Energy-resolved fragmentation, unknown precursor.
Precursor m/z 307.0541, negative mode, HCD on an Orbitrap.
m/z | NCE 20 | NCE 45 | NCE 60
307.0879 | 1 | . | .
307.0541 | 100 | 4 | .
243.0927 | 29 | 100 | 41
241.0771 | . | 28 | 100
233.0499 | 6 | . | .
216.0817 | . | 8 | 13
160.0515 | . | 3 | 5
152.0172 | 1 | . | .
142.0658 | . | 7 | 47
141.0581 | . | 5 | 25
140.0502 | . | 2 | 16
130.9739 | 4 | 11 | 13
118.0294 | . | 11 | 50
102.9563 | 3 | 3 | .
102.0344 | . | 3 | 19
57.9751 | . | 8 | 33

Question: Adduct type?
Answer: [M-H]-
Question: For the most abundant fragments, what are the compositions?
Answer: 142.0658 C10H8N-; 141.0581 C10H7N-; 140.0502 C10H6N-; 102.0344 C7H4N-
Question: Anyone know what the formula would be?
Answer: C17H12N2O2S
Question: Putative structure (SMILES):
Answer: N#Cc1ccc(S(=O)(=O)Nc2cccc3ccccc23)cc1
Question: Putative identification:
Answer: 4-cyano-N-(1-naphthyl)benzenesulfonamide
